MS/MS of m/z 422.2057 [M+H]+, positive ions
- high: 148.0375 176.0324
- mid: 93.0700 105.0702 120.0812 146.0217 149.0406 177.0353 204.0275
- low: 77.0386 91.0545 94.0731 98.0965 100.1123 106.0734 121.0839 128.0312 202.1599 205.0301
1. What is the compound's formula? C22H26F3N3O2
2. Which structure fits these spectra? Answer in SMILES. CC1CCCN(Cc2ccccc2CNC(=O)Cn2cc(C(F)(F)F)ccc2=O)C1
3. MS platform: Bruker timsTOF Pro 2
4. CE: 60 eV
5. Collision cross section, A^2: 191.3
